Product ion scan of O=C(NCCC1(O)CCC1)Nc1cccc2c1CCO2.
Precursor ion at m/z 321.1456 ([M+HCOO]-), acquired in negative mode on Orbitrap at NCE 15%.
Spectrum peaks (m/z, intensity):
44.9977 <380> | 134.0608 <46> = C8H8NO- | 140.0711 <999> = C7H10NO2- | 275.1395 <739> = C15H19N2O3- | 321.1453 <37>
